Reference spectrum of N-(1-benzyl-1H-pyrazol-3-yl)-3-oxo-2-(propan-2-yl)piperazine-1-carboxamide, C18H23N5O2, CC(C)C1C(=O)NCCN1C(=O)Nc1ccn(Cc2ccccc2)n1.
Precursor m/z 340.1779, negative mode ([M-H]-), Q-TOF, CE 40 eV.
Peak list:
	MZ 81.034 INT 8
	MZ 108.021 INT 27
	MZ 112.077 INT 78
	MZ 113.110 INT 2
	MZ 139.088 INT 8
	MZ 141.104 INT 100
	MZ 167.083 INT 17
	MZ 178.074 INT 2
	MZ 198.067 INT 37
	MZ 281.105 INT 31
	MZ 282.102 INT 2
	MZ 296.128 INT 4
